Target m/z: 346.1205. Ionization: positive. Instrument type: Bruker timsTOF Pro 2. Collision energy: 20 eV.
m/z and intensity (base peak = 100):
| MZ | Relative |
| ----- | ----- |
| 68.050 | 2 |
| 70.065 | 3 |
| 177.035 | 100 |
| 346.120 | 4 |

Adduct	[M+H]+
Candidate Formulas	C17H22ClF2NS (+0.8 ppm), C17H16FN3O4 (+2.1 ppm), C16H21ClFNO4 (-3.2 ppm); 76 CHNOPSFCl formulas within 10 ppm
Formula	C17H16FN3O4
Fragments	177.035 C10H6FO2+
Groups	amide; alcohol; benzene ring; pyrrolidine; aryl fluoride
Smiles	Cc1noc(C2CC(O)CN2C(=O)C2=Cc3cc(F)ccc3OC2)n1
